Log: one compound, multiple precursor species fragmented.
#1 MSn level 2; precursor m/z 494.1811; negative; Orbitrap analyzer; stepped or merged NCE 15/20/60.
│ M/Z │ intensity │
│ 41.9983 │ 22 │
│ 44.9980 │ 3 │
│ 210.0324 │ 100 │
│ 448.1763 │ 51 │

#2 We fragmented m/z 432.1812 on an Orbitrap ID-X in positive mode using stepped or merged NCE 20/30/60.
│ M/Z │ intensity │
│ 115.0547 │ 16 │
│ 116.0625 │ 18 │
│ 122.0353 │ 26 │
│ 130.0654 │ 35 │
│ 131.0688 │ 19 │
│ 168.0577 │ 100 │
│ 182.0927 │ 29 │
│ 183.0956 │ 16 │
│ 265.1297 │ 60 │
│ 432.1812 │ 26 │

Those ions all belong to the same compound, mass 449.1829 from 494.1811 as [M+HCOO]-, 449.1845 from 432.1812 as [M+H-H2O]+.
Formula	C21H28ClN5O4
Fragments	from the [M+HCOO]- precursor, 448.1763 C21H27ClN5O4-, 210.0324 C10H9ClNO2-, 41.9983 CNO-
Smiles	CC1CN(C(=O)Cn2cc(NC(=O)NCC(C)(O)c3cccc(Cl)c3)cn2)CC(C)O1
